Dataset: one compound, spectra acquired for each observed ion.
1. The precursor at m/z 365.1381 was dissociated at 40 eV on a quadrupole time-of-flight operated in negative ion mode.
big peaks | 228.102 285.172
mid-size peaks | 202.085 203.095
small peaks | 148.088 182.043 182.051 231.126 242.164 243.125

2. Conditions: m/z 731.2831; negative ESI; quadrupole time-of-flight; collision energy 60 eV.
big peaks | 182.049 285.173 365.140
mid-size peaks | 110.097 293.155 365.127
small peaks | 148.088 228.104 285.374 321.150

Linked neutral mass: 366.1454 from 365.1381 as [M-H]-; 366.1452 from 731.2831 as [2M-H]-
Formula: C17H23ClN4O3
Fragments: from the [M-H]- precursor, 285.172 C16H21N4O-
Smiles: n1c(N2CCCC2)ncc(Cl)c1C(=O)NC1(C(=O)O)CCC(C)CC1
Name: 1-[5-chloro-2-(pyrrolidin-1-yl)pyrimidine-4-amido]-4-methylcyclohexane-1-carboxylic acid
